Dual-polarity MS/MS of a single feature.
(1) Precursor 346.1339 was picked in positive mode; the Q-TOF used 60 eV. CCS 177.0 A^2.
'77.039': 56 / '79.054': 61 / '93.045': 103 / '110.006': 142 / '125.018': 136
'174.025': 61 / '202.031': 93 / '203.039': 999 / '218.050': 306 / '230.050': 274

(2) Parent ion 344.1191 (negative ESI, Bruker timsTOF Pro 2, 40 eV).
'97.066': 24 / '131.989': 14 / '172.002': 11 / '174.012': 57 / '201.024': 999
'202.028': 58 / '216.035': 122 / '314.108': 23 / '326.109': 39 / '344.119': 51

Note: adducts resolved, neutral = 345.1266 from 346.1339 as [M+H]+, 345.1264 from 344.1191 as [M-H]-.
Question: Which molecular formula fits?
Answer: C16H19N5O2S
Question: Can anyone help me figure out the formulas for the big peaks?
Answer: from the [M-H]- precursor, 326.109 C16H16N5OS-, 216.035 C9H6N5S-, 201.024 C9H5N4S-
Question: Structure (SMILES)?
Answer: N(CC1(CCO)CCOC1)c1ccc2nnc(-c3ccsc3)n2n1
